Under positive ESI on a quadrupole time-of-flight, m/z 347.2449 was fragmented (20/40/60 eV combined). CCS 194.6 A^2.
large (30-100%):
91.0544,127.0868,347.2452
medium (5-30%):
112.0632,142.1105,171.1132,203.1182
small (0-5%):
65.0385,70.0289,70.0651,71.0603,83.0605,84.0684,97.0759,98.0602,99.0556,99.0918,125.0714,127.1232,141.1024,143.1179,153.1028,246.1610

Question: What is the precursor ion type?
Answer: [M+H]+
Question: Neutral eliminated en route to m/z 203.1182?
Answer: C7H16N2O
Question: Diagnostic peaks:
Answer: 91.0544 = benzyl/tropylium
Question: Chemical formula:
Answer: C19H30N4O2
Question: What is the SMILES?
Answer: O=C(N1CCN(CCCO)CC1)N1CCN(Cc2ccccc2)CC1
